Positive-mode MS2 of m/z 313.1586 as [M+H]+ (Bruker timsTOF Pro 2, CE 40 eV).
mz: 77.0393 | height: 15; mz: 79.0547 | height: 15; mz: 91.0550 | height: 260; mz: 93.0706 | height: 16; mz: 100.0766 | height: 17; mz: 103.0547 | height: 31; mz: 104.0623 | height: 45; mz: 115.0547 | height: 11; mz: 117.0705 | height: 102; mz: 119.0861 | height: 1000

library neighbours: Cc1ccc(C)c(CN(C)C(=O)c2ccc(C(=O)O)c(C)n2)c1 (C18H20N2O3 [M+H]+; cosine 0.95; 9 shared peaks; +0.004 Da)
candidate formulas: C23H20O (-0.3 ppm), C15H24N2O3S (+1.8 ppm), C10H19F3N6O2 (-2.7 ppm), C13H29O4PS (-3.5 ppm); 35 CHNOPSFCl formulas within 10 ppm
formula: C15H24N2O3S
smiles: CCc1ccc(CS(=O)(=O)NCC2CN(C)CCO2)cc1
